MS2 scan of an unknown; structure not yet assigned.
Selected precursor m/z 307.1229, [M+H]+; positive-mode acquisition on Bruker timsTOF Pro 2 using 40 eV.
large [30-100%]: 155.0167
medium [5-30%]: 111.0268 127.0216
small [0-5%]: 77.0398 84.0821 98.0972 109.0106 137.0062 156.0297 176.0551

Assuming [M+H]+, subtracting the adduct gives 307.1229 - 1.0073 = 306.1156 Da for the neutral.
Of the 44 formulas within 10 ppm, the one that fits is C14H18N4O2S (+1.9 ppm, RDBE 8).
Annotated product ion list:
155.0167 C7H7O2S+, loss of C7H12N4
137.0062 C7H5OS+, loss of C7H14N4O
127.0216 C6H7OS+, loss of C8H12N4O
111.0268 C6H7S+, loss of C8H12N4O2
109.0106 C6H5S+, loss of C8H14N4O2
84.0821 C5H10N+, loss of C9H9N3O2S; tetrahydropyridinium (piperidine type)
77.0398 C6H5+, loss of C8H14N4O2S
Substructure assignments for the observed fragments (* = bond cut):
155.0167 *Cc1cc(C(=O)O)sc1C
137.0062 *Cc1cc(C(*)=O)sc1C
127.0216 *C(=O)c1cc(*)c(C)s1
111.0268 *Cc1cc(*)sc1C
Answer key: 5-methyl-4-{[3-(1H-1,2,4-triazol-1-yl)piperidin-1-yl]methyl}thiophene-2-carboxylic acid (C14H18N4O2S); SMILES C1CCC(n2cncn2)CN1Cc1cc(C(=O)O)sc1C
